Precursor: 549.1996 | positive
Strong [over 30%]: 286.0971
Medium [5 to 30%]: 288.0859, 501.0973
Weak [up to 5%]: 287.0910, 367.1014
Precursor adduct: [2M+Na]+
Formula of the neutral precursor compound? C16H13N3O
Instrument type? Bruker timsTOF Pro 2
Which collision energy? stepped 20/40/60 eV
CCS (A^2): 229.9
